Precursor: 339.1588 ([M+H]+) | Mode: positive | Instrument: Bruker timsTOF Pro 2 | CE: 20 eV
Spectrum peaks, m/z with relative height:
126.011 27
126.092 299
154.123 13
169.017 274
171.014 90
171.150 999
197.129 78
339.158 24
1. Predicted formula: C16H23ClN4O2
2. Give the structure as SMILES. CN(C)C(=O)CC1CCN(C(=O)NCc2ccc(Cl)cn2)CC1
